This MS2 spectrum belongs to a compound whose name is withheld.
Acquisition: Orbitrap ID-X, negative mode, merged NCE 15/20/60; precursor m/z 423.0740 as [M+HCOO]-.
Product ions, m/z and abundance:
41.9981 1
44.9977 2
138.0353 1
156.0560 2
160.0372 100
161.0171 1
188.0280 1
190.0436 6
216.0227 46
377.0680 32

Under [M+HCOO]-, neutral M equals 423.0740 - 44.9982 = 378.0758 Da.
86 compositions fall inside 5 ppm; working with C17H13F3N4OS (-1.1 ppm; RDBE 12).
Annotated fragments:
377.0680 C17H12F3N4OS-, loss of formic acid from the adduct (CH2O2)
160.0372 C7H5F3N-, loss of C11H9N3O3S
Fragments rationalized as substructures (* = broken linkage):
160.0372 *Nc1ccc(C(F)(F)F)cc1
Record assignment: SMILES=n1ccnc(-c2ccsc2)c1CNC(=O)Nc1ccc(C(F)(F)F)cc1; formula=C17H13F3N4OS
